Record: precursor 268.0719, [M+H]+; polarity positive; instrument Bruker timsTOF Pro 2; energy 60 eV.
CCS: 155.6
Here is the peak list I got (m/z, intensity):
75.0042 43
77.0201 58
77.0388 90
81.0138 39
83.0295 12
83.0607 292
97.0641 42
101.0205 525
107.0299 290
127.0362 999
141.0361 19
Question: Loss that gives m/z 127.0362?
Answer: C5H7N3S
Question: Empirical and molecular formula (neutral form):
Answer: C12H11F2N3S
Question: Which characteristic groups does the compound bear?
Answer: aniline nitrogen; thioether; benzene ring; pyrimidine; aryl fluoride
Question: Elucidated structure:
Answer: Cc1cc(N)nc(SCc2cccc(F)c2F)n1
